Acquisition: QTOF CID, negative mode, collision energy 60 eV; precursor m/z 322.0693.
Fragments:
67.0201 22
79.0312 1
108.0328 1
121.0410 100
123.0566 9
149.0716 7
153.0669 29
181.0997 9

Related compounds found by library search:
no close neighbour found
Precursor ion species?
[M-H]-
Candidate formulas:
C7H19Cl2N5O5 (+0.8 ppm), C14H17N3O2S2 (+1.1 ppm), C10H20ClF2NO4S (-1.2 ppm), C7H20ClFN5O2PS (+5.5 ppm), C10H14F5NO5 (-8.2 ppm); 72 CHNOPSFCl formulas within 10 ppm
What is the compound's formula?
C14H17N3O2S2
Top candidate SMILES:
COCCC1(C(=O)Nc2nc(-c3ccsc3)ns2)CCC1
